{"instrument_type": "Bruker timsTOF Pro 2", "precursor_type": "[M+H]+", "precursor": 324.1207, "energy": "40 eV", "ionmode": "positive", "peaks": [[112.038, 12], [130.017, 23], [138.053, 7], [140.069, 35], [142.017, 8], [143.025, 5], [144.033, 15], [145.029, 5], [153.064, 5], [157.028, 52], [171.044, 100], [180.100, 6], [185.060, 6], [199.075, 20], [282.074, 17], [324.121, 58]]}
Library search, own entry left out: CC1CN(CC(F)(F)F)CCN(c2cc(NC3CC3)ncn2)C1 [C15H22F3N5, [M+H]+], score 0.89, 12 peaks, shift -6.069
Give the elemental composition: C12H17ClF3N5
Annotate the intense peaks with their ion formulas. 282.074 C9H12ClF3N5+, 199.075 C8H12ClN4+, 171.044 C6H8ClN4+, 157.028 C5H6ClN4+, 142.017 C5H5ClN3+, 140.069 C5H9F3N+, 130.017 C4H5ClN3+, 112.038 C3H5F3N+
Identify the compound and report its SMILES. CC1CN(CC(F)(F)F)CCN(c2ncnc(N)c2Cl)C1
Identity: 5-chloro-6-[6-methyl-4-(2,2,2-trifluoroethyl)-1,4-diazepan-1-yl]pyrimidin-4-amine
